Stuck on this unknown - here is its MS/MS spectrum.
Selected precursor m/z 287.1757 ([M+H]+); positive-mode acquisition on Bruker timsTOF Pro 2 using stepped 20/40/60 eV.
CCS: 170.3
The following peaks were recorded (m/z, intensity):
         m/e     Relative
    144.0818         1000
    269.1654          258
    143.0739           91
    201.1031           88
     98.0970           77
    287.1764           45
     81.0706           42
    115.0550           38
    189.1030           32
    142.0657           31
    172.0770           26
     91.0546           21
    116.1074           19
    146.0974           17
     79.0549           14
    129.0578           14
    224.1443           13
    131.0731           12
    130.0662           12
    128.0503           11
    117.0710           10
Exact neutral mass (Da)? 286.1681. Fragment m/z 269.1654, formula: C17H21N2O+. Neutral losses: H2O (water) to 269.1654. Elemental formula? C17H22N2O2. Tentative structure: Cc1cccc2[nH]cc(CC(=O)NCC3CCCC3O)c12.
